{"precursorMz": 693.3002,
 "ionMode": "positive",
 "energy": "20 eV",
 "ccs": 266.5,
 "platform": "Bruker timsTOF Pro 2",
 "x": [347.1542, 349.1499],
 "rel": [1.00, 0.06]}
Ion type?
[2M+H]+
Formula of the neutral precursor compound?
C17H22N4O2S
Precursor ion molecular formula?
C34H45N8O4S2+
